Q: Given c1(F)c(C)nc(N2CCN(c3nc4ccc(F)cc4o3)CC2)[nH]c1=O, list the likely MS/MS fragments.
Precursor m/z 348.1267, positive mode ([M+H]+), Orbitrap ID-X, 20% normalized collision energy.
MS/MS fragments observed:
m/z (Th)	Relative intensity	label
348.1265	999	C16H16F2N5O2+
196.0881	34	C9H11FN3O+
179.0616	35	C9H8FN2O+
170.0725	125	C7H9FN3O+
